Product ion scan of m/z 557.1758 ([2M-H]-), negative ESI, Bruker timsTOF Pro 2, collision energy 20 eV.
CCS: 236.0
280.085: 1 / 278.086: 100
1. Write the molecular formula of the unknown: C14H17NO3S
2. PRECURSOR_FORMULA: C28H33N2O6S2-
